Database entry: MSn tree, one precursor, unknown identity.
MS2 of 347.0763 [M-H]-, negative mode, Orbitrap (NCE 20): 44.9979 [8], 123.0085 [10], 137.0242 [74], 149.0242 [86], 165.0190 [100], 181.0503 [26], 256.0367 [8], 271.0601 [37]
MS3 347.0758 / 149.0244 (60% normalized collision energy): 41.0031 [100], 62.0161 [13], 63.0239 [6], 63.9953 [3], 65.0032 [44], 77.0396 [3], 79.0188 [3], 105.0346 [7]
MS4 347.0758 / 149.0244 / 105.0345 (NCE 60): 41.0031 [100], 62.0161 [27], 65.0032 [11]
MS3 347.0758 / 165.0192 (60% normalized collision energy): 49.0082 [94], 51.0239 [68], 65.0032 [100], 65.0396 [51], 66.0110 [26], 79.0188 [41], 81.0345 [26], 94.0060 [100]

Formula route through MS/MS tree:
C17H15O8-, minus C9H10O5 gives C8H5O3-, minus CO2 gives C7H5O-
C17H15O8-, minus C9H10O4 gives C8H5O4-
{"formula": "C17H16O8", "class": "Benzenoids > Benzene and substituted derivatives > Diphenylethers", "smiles": "COC(=O)c1c(O)cc(C)cc1Oc1c(OC)cc(O)cc1C(=O)O"}
